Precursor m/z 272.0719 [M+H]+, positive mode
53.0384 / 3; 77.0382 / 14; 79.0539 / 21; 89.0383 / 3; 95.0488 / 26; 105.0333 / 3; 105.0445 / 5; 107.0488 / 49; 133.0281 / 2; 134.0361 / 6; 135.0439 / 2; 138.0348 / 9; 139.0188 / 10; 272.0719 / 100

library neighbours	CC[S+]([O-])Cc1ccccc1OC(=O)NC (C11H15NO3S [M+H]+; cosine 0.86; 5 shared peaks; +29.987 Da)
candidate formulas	C6H12F2N5O3P (+0.2 ppm), C15H10FNO3 (+0.6 ppm), C12H15Cl2N3 (+1.2 ppm); 18 CHNOPSFCl formulas within 5 ppm
formula	C15H10FNO3
precursor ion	C15H11FNO3+
fragments	95.0488 C6H7O+, 77.0382 C6H5+
diagnostic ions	77.0382 = phenyl
class	Organoheterocyclic compounds > Azoles > Oxazoles
groups	phenol, benzene ring, aryl fluoride
smiles	C=Cc1cc(O)cc2nc(-c3ccc(O)c(F)c3)oc12
name	Prinaberel
instrument	Orbitrap ID-X
collision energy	NCE 20/60 merged
